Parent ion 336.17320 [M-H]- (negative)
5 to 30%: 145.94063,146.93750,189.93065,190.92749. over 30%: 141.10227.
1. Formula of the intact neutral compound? C17H24FN3O3
2. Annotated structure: CCOc1ccc(CNC(=O)N2CCCC(C(=O)NC)C2)cc1F
3. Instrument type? Orbitrap ID-X
4. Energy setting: 20% (normalized)
